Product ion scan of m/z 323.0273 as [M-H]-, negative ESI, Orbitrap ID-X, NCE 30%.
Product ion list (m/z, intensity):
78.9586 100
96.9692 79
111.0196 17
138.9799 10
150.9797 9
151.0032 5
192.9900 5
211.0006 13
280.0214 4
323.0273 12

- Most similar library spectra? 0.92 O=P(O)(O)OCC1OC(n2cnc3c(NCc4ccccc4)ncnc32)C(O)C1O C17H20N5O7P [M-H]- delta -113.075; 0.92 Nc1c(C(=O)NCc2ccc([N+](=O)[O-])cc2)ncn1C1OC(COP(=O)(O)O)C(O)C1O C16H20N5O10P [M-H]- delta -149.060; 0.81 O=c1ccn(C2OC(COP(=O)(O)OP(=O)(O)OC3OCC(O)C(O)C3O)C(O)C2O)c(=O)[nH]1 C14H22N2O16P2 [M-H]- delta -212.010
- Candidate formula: C9H13N2O9P
- Diagnostic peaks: 96.9692 = dihydrogen phosphate; 78.9586 = metaphosphate
- Which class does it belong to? Pyrimidine nucleotides / Pyrimidine ribonucleotides
- Annotated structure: O=c1ccn(C2OC(COP(=O)(O)O)C(O)C2O)c(=O)[nH]1
- Proper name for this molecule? Uridine 5'-monophosphate
- In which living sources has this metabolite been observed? Homo sapiens, Caenorhabditis elegans, among others
